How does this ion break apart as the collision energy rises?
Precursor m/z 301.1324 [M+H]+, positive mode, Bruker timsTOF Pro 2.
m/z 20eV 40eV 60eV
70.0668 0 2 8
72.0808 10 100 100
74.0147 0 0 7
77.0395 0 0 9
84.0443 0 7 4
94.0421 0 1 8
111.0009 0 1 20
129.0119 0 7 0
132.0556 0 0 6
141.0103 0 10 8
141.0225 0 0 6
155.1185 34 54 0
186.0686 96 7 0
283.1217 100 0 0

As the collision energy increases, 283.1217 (C14H20ClN2O2+) gives way to 72.0808 (C4H10N+) as the dominant ion.
Question: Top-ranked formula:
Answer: C14H21ClN2O3
Question: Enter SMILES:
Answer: CC(C)(O)CNC(=O)NCC(C)Oc1cccc(Cl)c1
Question: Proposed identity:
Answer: 1-[2-(3-chlorophenoxy)propyl]-3-(2-hydroxy-2-methylpropyl)urea
